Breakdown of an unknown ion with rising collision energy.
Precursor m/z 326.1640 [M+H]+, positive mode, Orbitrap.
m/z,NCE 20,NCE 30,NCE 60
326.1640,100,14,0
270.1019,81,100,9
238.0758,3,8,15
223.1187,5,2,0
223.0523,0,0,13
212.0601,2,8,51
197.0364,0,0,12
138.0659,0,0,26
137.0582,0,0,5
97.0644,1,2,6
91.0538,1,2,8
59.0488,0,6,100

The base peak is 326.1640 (C14H24N5O2S+) when the collision energy is low and 59.0488 (C3H7O+) when it is high.
1. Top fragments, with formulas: 270.1019 C10H16N5O2S+; 238.0758 C9H12N5OS+; 212.0601 C7H10N5OS+; 59.0488 C3H7O+
2. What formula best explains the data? C14H23N5O2S
3. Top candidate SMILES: CCC(C)Sc1nnc(-c2cn(C)nc2OC)n1CCOC
